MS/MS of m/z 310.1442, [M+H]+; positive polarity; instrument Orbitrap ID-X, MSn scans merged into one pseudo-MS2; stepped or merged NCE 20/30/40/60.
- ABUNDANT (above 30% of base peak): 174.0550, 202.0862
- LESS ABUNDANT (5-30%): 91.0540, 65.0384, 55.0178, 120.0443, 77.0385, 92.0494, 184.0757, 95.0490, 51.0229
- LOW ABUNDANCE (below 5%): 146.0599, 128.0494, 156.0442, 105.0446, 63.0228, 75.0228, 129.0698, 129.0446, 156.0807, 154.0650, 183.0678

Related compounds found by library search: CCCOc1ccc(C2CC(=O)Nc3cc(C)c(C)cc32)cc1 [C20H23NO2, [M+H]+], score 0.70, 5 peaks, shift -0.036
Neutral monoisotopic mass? 309.1365
Give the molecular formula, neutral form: C19H19NO3
What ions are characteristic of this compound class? 91.0540 = benzyl/tropylium; 77.0385 = phenyl
Functional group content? benzene ring, pyridine
2D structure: O=c1c(CCCOCc2ccccc2)c(O)[nH]c2ccccc12
